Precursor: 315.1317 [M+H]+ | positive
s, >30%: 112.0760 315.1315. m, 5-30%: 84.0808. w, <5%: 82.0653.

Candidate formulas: C15H17F3N2O2 (+0.7 ppm), C10H18ClF3N6 (+3.4 ppm), C13H22F3O3P (-4.6 ppm); 47 CHNOPSFCl formulas within 10 ppm. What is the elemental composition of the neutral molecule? C15H17F3N2O2. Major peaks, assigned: 112.0760 C6H10NO+; 84.0808 C5H10N+. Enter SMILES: N(C(=O)C1CCCC(=O)N1C)c1cccc(C(F)(F)F)c1C. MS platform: Bruker timsTOF Pro 2. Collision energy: stepped 20/40/60 eV. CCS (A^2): 168.7.
